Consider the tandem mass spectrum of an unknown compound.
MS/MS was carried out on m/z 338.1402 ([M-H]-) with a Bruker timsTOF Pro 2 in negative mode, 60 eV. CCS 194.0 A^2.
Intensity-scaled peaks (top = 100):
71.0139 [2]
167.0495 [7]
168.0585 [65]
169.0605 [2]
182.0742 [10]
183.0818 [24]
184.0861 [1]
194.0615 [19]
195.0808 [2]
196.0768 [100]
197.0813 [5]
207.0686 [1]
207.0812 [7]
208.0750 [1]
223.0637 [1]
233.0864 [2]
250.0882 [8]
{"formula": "C20H21NO4", "smiles": "COc1cccc(-c2ccc(CNC(=O)C3CC(C(=O)O)C3)cc2)c1"}
